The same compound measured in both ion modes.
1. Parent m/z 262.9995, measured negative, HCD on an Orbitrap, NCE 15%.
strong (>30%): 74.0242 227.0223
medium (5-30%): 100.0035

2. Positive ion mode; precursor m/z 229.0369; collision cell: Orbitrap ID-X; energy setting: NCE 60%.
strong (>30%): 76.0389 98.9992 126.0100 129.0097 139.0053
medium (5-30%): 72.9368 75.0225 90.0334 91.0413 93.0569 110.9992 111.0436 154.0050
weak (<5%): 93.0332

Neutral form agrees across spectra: 228.0301 from 262.9995 as [M+Cl]-; 228.0296 from 229.0369 as [M+H]+.
formula: C9H9ClN2O3
fragments: from the [M+H]+ precursor, 139.0053 C6H4ClN2+, 126.0100 C6H5ClN+, 110.9992 C6H4Cl+, 76.0389 C2H6NO2+, 75.0225 C6H3+
smiles: O=C(O)CNC(=O)Nc1cccc(Cl)c1
